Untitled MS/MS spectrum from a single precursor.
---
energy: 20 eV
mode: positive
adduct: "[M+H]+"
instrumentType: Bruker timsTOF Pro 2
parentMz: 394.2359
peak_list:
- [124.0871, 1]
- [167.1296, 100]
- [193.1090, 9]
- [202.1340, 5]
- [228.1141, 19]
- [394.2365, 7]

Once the [M+H]+ adduct is accounted for, M = 394.2359 - 1.0073 = 393.2286 Da.
Formula: C21H27N7O, +2.3 ppm, RDBE 12 (one of 43 candidates at 10 ppm).
Given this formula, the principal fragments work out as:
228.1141 C13H14N3O+, loss of C8H14N4
202.1340 C12H16N3+, loss of C9H12N4O
193.1090 C9H13N4O+, loss of C12H15N3
167.1296 C8H15N4+, loss of C13H13N3O
Fragment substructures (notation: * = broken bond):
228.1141 *C(=O)Nc1cnn(-c2cccc(C)c2)c1CC
202.1340 *Nc1cnn(-c2cccc(C)c2)c1CC
193.1090 *C(=O)N1CCN(c2cc(C)[nH]n2)CC1
167.1296 *N1CCN(c2cc(C)[nH]n2)CC1
Verdict: CCc1c(NC(=O)N2CCN(c3cc(C)[nH]n3)CC2)cnn1-c1cccc(C)c1 (formula C21H27N7O).
